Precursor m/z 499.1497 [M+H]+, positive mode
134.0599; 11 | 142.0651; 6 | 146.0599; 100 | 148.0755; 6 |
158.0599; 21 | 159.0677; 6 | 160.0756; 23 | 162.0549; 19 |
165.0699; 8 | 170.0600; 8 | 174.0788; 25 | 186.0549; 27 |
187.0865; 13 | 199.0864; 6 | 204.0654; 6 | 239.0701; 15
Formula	C28H22N2O7
Fragments	186.0549 C11H8NO2+; 174.0788 C10H10N2O+; 146.0599 C9H8NO+
Smiles	O=C(O)C(Cc1c[nH]c2ccc(O)cc12)NC(=O)COc1ccc2c(-c3ccccc3)cc(=O)oc2c1
Name	EiM07-29406
Instrument	Orbitrap ID-X
Collision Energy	NCE 60%
